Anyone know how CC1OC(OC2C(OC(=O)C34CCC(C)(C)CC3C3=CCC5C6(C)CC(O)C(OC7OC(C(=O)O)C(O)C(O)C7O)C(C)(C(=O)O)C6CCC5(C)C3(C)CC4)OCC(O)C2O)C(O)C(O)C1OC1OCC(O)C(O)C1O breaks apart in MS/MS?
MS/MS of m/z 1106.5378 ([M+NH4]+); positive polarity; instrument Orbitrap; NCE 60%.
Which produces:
- major (above 30% of base peak): 69.0332 [C4H5O+] 71.0488 [C4H7O+] 73.0281 [C3H5O2+] 83.0488 85.0281 [C4H5O2+] 97.0282 [C5H5O2+] 111.0439
- moderate (5-30%): 71.0125 [C3H3O2+] 95.0853 105.0698 107.0853 119.0854 133.1012 145.1010 187.1480 189.1639
